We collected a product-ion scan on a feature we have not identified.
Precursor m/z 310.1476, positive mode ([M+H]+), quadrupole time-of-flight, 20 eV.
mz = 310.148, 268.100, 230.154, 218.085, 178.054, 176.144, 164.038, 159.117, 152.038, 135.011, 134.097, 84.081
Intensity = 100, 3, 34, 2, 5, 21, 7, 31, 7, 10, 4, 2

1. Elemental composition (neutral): C16H23NO3S
2. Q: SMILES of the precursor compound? Cc1ccccc1C1CC(C)N(C(=O)CCS(C)(=O)=O)C1
